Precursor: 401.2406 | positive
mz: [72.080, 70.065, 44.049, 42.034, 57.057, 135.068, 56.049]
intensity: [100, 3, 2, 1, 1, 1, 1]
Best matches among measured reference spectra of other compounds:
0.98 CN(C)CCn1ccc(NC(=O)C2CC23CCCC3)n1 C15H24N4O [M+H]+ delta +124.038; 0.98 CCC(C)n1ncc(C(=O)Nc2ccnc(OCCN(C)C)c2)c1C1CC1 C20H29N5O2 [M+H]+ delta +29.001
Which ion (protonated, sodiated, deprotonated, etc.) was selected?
[M+H]+
Provide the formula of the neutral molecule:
C19H28N8O2
Which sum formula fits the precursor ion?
C19H29N8O2+
Give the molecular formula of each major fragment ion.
72.080 C4H10N+; 70.065 C4H8N+
Unsaturation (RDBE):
10
What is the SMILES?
CCCCNc1nc(N)c2[nH]c(=O)n(Cc3ccc(OCCN(C)C)nc3)c2n1
Which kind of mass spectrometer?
Orbitrap ID-X
Which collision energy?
NCE 60
